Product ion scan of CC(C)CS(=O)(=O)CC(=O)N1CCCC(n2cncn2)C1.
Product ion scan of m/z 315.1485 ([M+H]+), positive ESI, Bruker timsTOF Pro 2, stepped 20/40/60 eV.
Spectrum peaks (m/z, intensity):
major: 315.149 [C13H23N4O3S+] 246.117 [C11H20NO3S+] 84.081 [C5H10N+]
moderate: 192.070 [C7H14NO3S+] 125.084
minor: 180.070 [C6H14NO3S+] 83.073 [C5H9N+] 82.065 [C5H8N+] 126.091 [C7H12NO+]
CCS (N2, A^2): 168.2
